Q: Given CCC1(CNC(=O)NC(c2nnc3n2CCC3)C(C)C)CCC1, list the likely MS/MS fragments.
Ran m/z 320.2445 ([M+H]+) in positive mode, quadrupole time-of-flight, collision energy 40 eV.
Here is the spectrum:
W below 5%: 72.081 [C4H10N+] 136.087 [C7H10N3+] 181.145 [C9H17N4+]. S above 30% of base peak: 110.072 [C5H8N3+] 164.119 [C9H14N3+] 207.125 [C10H15N4O+].
CCS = 185.0
